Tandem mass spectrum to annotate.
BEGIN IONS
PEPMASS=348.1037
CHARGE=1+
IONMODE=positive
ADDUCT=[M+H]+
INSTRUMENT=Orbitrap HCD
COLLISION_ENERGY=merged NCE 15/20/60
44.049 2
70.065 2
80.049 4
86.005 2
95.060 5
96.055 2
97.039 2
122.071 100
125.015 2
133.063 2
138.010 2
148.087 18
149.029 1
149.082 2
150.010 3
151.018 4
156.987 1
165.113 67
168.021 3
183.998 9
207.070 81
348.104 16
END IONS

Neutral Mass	347.0971
Precursor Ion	C16H19ClN5S+
Fragments	207.070 C9H11N4S+, 165.113 C8H13N4+, 122.071 C6H8N3+
Diagnostic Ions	125.015 = chlorobenzyl
Formula	C16H18ClN5S
Rdbe	10
Groups	aniline nitrogen; benzene ring; piperazine; pyrimidine; aryl chloride
Smiles	C(=S)(Nc1ccc(Cl)cc1C)N1CCN(c2ncccn2)CC1
Name	N-(4-chloro-2-methylphenyl)-4-(2-pyrimidinyl)-1-piperazinecarbothioamide
